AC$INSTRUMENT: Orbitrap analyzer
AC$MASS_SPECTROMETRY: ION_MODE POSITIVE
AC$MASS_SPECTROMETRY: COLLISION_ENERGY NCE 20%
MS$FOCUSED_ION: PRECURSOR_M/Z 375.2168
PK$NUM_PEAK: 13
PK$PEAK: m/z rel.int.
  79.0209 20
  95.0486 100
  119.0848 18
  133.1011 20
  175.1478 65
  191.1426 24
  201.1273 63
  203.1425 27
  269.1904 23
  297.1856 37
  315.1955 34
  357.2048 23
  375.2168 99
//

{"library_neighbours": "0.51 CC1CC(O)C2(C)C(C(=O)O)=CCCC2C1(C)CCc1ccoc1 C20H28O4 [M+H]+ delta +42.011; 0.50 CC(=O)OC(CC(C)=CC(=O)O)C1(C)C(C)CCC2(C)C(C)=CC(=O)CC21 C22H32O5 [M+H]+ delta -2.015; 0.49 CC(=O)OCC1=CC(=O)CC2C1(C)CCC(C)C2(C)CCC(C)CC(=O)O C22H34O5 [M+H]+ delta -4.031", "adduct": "[M+H-2H2O]+", "candidate_formulas": "C22H34O7 (+0.5 ppm), C13H31ClF4N8 (+2.5 ppm), C17H35ClN4O5 (+2.6 ppm), C14H32FN8O3P (-3.0 ppm); 37 CHNOPSFCl formulas within 5 ppm", "formula": "C22H34O7", "neutral_losses": "H2O (water) to 357.2048; C2H4O2 (acetic acid) to 315.1955", "class": "Lipids and lipid-like molecules > Prenol lipids", "smiles": "C(C)(=O)OC1C(O)C2(C)OC(C)(C=C)CC(=O)C2(O)C2(C)C(O)CCC(C)(C)C12", "name": "Isoforskolin"}
